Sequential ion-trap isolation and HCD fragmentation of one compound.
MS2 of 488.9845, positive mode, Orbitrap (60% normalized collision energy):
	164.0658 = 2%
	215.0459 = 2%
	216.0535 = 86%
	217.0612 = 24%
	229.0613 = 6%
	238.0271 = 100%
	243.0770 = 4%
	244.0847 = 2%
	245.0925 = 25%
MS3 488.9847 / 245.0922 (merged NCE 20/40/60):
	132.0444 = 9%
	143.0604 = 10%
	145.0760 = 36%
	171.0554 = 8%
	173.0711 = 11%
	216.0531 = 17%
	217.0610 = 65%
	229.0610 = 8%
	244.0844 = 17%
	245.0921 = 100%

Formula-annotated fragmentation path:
C19H16Cl3N2O5S+, minus C6H3Cl3O2S gives C13H13N2O3+
1. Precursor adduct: [M+H]+
2. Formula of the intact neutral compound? C19H15Cl3N2O5S
3. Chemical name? Vonafexor
4. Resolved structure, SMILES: O=C(O)c1cc2c(Cl)c(N3CCN(S(=O)(=O)c4c(Cl)cccc4Cl)CC3)ccc2o1
